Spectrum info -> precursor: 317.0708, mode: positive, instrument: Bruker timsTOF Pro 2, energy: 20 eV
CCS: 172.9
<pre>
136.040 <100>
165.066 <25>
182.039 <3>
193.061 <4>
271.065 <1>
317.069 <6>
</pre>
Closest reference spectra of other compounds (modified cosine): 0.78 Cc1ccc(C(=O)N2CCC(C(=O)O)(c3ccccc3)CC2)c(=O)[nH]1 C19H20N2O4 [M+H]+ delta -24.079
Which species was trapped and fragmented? [M+H]+
Q: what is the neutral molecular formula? C14H12N4O3S
Molecular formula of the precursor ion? C14H13N4O3S+
Product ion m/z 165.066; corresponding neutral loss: C6H4N2OS
What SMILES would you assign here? Cc1ccc(C(=O)NCc2nc(-c3ccsc3)no2)c(=O)[nH]1
